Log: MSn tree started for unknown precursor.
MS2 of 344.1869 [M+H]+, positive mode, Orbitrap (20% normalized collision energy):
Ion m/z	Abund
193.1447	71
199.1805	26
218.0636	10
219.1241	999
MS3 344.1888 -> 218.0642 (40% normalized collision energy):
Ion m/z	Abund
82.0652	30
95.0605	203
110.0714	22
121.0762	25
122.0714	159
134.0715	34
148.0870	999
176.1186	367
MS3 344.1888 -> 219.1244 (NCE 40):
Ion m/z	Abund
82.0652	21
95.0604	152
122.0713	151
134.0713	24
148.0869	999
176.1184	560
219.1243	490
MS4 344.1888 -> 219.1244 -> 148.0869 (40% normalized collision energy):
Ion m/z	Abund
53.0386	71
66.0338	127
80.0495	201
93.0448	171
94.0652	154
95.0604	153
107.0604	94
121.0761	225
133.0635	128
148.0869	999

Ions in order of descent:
C18H23FN5O+ -(C7H8FN)-> C11H15N4O+ -(C3H5NO)-> C8H10N3+
{"formula": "C18H22FN5O", "smiles": "Cc1ccc(N2CCCC(NC(=O)NCc3cccc(F)c3)C2)nn1"}
